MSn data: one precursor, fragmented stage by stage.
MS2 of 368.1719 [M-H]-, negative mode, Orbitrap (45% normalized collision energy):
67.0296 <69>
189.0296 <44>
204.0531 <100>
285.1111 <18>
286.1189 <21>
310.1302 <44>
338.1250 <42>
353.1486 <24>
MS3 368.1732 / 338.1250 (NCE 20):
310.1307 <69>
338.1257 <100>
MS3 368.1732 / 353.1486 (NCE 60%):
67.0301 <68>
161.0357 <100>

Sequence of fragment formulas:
C19H22N5O3-, minus C2H6 gives C17H16N5O3-
C19H22N5O3-, minus CH3 gives C18H19N5O3-
What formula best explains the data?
C19H23N5O3
Suggested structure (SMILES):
COc1cc2nc(CN3CCCC(n4ccnc4)C3)[nH]c(=O)c2cc1OC
